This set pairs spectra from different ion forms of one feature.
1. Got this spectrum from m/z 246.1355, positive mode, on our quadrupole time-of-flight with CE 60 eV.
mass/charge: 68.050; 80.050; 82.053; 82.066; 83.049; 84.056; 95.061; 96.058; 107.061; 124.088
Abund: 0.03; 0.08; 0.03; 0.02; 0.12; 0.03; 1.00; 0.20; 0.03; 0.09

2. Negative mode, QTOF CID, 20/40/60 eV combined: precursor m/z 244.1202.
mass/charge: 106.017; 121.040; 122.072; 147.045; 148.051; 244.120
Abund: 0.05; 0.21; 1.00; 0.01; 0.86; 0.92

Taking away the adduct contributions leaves 245.1282 from 246.1355 as [M+H]+; 245.1275 from 244.1202 as [M-H]-.
formula: C12H15N5O
fragments: from the [M-H]- precursor, 148.051 C7H6N3O-; 122.072 C6H8N3-; 121.040 C6H5N2O-
smiles: Cn1ccc(CC(=O)Nc2cc(C3CC3)n[nH]2)n1
name: N-(3-cyclopropyl-1H-pyrazol-5-yl)-2-(1-methyl-1H-pyrazol-3-yl)acetamide
